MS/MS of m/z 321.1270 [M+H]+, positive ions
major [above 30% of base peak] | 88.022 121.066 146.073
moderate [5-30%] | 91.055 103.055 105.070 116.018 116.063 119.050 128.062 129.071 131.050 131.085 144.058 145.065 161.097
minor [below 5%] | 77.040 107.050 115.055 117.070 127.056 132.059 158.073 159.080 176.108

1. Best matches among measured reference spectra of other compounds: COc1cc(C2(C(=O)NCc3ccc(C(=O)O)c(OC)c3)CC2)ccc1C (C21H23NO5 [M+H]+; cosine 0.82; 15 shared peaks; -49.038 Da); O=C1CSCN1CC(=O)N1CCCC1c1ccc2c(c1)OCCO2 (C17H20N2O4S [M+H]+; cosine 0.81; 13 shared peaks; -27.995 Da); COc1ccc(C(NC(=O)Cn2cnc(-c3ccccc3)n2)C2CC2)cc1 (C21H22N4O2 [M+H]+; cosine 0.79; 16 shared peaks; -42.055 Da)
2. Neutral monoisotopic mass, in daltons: 320.1195
3. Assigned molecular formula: C16H20N2O3S
4. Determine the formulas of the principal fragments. 146.073 C10H10O+; 121.066 C8H9O+; 88.022 C3H6NS+
5. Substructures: amide; lactam; methoxy; thioether; benzene ring; pyrrolidine
6. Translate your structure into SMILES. c1(C2CCCN2C(=O)CN2CSCC2=O)cccc(OC)c1
7. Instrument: Bruker timsTOF Pro 2
8. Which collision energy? 60 eV
9. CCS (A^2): 169.6
